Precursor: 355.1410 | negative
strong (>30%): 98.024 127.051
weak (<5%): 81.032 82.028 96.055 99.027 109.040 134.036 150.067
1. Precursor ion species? [M-H]-
2. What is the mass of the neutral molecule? 356.1485
3. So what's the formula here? C18H20N4O4
4. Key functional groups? carboxylic acid; amide; lactam; benzene ring; pyrazole
5. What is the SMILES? N(C(=O)C1CC(=O)N(CCc2ccccc2)C1)c1ccn(CC(=O)O)n1
6. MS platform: Bruker timsTOF Pro 2
7. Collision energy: 60 eV
8. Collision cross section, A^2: 182.4
